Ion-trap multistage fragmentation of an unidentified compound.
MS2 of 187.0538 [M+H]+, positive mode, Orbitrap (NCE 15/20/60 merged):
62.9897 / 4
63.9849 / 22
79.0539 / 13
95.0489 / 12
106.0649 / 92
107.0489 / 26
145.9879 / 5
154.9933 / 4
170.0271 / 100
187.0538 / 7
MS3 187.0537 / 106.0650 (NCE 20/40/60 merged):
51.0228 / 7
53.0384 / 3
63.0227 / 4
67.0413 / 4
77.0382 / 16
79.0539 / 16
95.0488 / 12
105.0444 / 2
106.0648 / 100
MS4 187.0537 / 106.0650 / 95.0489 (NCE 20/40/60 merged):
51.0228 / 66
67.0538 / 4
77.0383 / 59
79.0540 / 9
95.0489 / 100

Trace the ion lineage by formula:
C7H11N2O2S+, minus H3NO2S gives C7H8N+
{"formula": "C7H10N2O2S", "class": "Benzenoids > Benzene and substituted derivatives > Benzenesulfonamides", "name": "mafenide", "smiles": "c1cc(CN)ccc1S(N)(=O)=O"}
